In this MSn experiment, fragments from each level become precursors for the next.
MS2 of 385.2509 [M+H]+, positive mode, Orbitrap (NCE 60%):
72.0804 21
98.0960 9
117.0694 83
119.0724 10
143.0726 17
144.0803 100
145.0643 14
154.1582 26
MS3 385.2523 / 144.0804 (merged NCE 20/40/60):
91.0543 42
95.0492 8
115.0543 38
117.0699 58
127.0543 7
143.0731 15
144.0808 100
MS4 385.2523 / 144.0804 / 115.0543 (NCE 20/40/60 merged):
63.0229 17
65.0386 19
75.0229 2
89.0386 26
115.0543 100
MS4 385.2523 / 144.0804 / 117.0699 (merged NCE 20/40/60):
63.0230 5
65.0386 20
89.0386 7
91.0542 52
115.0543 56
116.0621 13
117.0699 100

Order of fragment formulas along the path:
C20H37N2O3S+, minus C10H27NO3S gives C10H10N+, minus CH3N gives C9H7+
C20H37N2O3S+, minus C10H27NO3S gives C10H10N+, minus CHN gives C9H9+
Which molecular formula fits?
C20H36N2O3S
Annotated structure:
CCCCCCCN(CC)CCCC(O)c1ccc(NS(C)(=O)=O)cc1
What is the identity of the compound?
Ibutilide
